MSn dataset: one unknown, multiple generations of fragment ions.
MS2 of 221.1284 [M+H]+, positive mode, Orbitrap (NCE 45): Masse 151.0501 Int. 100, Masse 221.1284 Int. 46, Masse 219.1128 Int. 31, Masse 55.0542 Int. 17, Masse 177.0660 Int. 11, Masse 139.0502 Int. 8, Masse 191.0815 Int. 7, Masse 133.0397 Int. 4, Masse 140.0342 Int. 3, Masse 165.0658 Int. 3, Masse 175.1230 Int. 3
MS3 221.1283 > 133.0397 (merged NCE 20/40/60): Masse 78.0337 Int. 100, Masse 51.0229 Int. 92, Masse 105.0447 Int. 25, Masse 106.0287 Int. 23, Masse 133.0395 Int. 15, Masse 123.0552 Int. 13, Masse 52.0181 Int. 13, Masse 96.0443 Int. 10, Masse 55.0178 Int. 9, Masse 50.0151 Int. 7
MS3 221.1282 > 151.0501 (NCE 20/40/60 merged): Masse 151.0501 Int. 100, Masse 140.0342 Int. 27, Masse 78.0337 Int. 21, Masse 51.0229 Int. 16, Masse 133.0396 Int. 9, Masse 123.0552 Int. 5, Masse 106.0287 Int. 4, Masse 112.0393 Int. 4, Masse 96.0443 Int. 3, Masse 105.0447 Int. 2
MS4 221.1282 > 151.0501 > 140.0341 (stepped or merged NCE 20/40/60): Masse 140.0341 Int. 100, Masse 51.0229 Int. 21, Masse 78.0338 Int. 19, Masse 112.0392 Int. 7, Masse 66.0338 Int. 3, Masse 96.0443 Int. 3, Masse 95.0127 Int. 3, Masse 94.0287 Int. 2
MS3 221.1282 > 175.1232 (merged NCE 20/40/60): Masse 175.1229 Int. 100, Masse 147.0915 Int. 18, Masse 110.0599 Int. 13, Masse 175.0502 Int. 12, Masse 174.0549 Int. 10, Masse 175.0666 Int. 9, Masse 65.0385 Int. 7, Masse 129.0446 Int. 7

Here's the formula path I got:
C12H17N2O2+ -(C5H12O)-> C7H5N2O+
C12H17N2O2+ -(C5H10)-> C7H7N2O2+
C12H17N2O2+ -(CH2O2)-> C11H15N2+
{"formula": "C12H16N2O2", "smiles": "CC1CCN(c2ccc(C(=O)O)cn2)CC1"}
